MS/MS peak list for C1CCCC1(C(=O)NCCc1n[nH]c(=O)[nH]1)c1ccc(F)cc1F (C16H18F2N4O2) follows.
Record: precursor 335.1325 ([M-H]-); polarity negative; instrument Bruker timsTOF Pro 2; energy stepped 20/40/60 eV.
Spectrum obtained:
m/z: 110.0359; height: 3; ann: C4H4N3O-
m/z: 137.0463; height: 2; ann: C5H5N4O-
m/z: 149.0284; height: 4
m/z: 150.0358; height: 6; ann: C8H5FNO-
m/z: 175.0441; height: 4
m/z: 204.0833; height: 74; ann: C12H11FNO-
m/z: 315.1277; height: 100; ann: C16H16FN4O2-
m/z: 335.1338; height: 10; ann: C16H17F2N4O2-
CCS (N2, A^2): 173.3
